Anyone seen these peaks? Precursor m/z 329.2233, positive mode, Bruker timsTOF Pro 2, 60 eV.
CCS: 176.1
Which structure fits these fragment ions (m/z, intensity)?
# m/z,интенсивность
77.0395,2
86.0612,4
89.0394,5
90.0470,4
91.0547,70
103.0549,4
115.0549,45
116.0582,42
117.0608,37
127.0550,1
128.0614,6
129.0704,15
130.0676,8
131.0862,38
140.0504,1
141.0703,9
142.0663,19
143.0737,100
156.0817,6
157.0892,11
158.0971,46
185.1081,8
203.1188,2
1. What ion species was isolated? [M+H]+
2. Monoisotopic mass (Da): 328.2151
3. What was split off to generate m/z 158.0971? C9H17NO2
4. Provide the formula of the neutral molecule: C20H28N2O2
5. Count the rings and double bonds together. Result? 8
6. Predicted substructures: alcohol, tertiary amine, nitrile, benzene ring, morpholine
7. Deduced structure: CC(C)(C#N)c1ccccc1CN1CCOCC1C1CCCC1O
